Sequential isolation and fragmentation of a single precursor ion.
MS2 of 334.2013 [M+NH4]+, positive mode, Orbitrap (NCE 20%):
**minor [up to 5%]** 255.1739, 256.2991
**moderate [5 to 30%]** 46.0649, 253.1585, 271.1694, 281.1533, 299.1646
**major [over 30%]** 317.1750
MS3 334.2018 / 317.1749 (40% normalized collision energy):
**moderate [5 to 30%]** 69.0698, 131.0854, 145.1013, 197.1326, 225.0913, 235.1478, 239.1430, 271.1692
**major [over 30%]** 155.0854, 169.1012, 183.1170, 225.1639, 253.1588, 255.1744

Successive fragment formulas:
C19H28NO4+, minus H3N gives C19H25O4+
FORMULA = C19H24O4
SMILES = C=CC1(C)C=C2C(=O)OC(=O)C3=C(CCCC3(C)C)C2(O)CC1
NAME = 11a-Hydroxy-4,4,9-trimethyl-9-vinyl-1,2,3,4,9,10,11,11a-octahydrodibenzo[c,e]oxepine-5,7-dione
